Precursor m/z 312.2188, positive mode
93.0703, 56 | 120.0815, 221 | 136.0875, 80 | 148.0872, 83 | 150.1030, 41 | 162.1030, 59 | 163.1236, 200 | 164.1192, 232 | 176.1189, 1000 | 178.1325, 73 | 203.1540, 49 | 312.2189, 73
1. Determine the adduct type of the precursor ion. [M+H]+
2. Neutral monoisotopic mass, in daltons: 311.2110
3. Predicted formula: C18H25N5
4. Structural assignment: CCc1ccc(CN2CCCC(c3nnc4n3CCC4)C2)nc1
5. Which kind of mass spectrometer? Bruker timsTOF Pro 2
6. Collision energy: 40 eV
7. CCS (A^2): 175.6
